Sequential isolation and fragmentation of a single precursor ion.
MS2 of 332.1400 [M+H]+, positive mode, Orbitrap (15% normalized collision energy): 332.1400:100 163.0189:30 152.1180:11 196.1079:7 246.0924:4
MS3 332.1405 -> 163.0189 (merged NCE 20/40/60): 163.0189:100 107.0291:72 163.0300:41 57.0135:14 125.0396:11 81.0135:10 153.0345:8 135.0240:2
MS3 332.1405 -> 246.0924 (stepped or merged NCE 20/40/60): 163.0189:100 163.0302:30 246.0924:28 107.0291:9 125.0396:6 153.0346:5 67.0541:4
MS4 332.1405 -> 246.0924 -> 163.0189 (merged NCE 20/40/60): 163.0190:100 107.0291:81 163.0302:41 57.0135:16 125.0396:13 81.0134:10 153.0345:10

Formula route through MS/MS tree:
C17H19FN3O3+ -(C8H15N3O)-> C9H4FO2+
C17H19FN3O3+ -(C3H6N2O)-> C14H13FNO2+ -(C5H9N)-> C9H4FO2+
FORMULA	C17H18FN3O3
SMILES	O=C(c1ccc(F)c2occc12)N1CCCC(N2CCNC2=O)C1
